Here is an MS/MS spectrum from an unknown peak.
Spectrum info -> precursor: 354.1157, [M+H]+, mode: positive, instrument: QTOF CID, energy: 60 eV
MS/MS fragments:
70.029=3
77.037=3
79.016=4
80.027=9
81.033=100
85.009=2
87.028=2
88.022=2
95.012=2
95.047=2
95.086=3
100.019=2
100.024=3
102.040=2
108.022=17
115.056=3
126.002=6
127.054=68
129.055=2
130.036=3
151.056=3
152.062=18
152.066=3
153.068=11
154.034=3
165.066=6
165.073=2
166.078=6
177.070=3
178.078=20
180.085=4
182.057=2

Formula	C20H19NO3S
Smiles	O=C(c1ccc(COc2ccc3ccccc3c2)o1)N1CCSCC1
